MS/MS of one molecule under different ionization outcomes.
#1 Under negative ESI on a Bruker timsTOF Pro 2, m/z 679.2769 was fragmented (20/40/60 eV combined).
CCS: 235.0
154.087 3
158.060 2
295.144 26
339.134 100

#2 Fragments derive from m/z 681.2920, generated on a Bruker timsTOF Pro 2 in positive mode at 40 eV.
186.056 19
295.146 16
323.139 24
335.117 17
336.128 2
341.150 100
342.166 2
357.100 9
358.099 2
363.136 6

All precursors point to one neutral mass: 340.1421 from 679.2769 as [2M-H]-, 340.1424 from 681.2920 as [2M+H]+.
Write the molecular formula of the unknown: C19H20N2O4. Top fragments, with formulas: from the [2M+H]+ precursor, 341.150 C19H21N2O4+; 323.139 C19H19N2O3+; 295.146 C18H19N2O2+; 186.056 C11H8NO2+. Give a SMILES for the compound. Cc1c(C(=O)N2CC3CCCC3(C(=O)O)C2)c(O)nc2ccccc12. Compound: (3aS,6aR)-2-(2-hydroxy-4-methylquinoline-3-carbonyl)-octahydrocyclopenta[c]pyrrole-3a-carboxylic acid.
